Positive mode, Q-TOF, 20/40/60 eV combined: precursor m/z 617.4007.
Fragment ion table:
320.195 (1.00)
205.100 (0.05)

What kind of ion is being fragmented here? [2M+Na]+. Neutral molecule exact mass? 297.2052. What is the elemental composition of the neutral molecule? C15H27N3O3. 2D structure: O=C(CCNC(=O)N1CCCC(CO)C1)N1CCCCC1.
